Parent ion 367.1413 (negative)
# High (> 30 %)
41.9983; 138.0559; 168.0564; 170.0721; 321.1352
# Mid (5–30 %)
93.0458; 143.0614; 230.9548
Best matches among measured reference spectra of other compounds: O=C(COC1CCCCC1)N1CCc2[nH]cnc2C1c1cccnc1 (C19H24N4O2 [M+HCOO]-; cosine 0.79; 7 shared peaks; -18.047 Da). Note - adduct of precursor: [M+HCOO]-. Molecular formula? C18H18N4O2. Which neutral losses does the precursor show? CH2O2 (formic acid from the adduct) to 321.1352. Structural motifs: amide, pyridine, furan, imidazole. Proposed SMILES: Cc1cc(C(=O)N2CCc3[nH]cnc3C2c2cccnc2)oc1C. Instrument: Orbitrap ID-X, MSn scans merged into one pseudo-MS2. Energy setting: merged NCE 15/20/40/60.
